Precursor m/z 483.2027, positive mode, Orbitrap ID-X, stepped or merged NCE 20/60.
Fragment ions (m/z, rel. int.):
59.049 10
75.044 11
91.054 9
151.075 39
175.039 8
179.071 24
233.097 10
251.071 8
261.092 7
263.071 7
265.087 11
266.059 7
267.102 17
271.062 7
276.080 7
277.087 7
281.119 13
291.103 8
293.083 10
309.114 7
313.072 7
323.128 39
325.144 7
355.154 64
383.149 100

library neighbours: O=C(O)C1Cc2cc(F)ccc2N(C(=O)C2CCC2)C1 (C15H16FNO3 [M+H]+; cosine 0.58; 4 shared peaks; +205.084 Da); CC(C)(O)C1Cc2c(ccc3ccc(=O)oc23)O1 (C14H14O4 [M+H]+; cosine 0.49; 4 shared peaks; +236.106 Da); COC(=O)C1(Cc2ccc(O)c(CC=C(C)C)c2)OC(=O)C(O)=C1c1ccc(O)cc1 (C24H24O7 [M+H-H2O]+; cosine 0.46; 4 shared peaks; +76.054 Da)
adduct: [M+H]+
formula: C27H30O8
np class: Shikimates and Phenylpropanoids > Lignans > Dibenzocyclooctadienes lignans
smiles: CC=C(C)C(=O)OC1c2cc3c(c4c2C2(CO4)C(=O)C(OC)=C(OC)C=C2CC(C)C1C)OCO3
name: Heteroclitin D
